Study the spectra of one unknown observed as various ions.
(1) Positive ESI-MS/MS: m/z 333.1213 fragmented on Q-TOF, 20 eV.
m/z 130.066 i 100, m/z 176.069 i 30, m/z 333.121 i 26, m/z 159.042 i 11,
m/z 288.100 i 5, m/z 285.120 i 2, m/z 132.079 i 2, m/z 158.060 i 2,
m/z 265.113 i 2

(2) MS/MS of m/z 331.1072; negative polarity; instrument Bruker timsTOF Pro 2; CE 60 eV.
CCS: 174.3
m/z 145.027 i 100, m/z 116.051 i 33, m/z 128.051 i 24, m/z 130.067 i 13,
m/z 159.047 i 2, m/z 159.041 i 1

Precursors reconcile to 332.1140 from 333.1213 as [M+H]+; 332.1145 from 331.1072 as [M-H]-.
Give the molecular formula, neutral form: C18H15F3N2O
Which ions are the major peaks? from the [M+H]+ precursor, 176.069 C8H9F3N+; 159.042 C8H6F3+
Any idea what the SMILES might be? O=C(Cc1c[nH]c2ccccc12)NCc1cccc(C(F)(F)F)c1
